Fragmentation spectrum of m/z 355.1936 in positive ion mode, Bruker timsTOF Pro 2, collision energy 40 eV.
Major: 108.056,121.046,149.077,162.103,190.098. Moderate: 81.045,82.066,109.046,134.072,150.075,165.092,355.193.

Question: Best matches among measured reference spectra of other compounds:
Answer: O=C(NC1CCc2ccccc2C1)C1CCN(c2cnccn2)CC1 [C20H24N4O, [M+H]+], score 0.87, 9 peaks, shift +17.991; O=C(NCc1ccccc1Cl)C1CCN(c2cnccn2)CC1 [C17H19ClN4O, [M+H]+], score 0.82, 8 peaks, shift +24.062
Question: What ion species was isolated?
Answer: [M+H]+
Question: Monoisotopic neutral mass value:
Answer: 354.1856
Question: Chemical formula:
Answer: C20H23FN4O
Question: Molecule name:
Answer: N-{[1-(4-fluorophenyl)cyclopropyl]methyl}-1-(pyrazin-2-yl)piperidine-4-carboxamide
Question: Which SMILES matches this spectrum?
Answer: O=C(NCC1(c2ccc(F)cc2)CC1)C1CCN(c2cnccn2)CC1
